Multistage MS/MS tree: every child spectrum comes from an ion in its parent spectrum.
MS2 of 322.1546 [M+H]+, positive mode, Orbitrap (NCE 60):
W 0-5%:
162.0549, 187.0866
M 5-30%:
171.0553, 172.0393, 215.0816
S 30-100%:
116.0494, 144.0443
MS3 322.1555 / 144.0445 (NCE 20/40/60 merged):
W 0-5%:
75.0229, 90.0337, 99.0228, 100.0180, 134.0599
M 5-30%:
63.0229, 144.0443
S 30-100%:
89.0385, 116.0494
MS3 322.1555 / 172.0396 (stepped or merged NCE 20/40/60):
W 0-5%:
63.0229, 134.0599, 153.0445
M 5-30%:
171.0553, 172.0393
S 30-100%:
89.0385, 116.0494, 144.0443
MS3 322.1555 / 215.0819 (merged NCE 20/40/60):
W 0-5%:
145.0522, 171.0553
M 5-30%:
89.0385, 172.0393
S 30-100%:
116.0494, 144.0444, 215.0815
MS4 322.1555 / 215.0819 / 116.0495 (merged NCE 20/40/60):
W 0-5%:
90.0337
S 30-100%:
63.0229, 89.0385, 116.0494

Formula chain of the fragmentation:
C19H20N3O2+, minus C10H14N2O gives C9H6NO+
C19H20N3O2+, minus C9H14N2 gives C10H6NO2+
C19H20N3O2+, minus C7H9N gives C12H11N2O2+, minus C4H5NO2 gives C8H6N+
Q: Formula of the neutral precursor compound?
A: C19H19N3O2
Q: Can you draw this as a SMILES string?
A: CN(CCNC(=O)c1cc(=O)[nH]c2ccccc12)c1ccccc1
